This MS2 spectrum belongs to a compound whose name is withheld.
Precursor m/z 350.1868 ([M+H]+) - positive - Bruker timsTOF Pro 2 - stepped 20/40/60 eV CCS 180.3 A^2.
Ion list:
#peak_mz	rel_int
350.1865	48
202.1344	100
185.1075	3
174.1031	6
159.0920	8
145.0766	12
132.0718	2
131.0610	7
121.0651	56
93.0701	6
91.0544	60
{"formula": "C21H23N3O2", "smiles": "COc1ccccc1CC(=O)N1CCCN(c2ccccc2C#N)CC1", "name": "2-{4-[2-(2-methoxyphenyl)acetyl]-1,4-diazepan-1-yl}benzonitrile"}
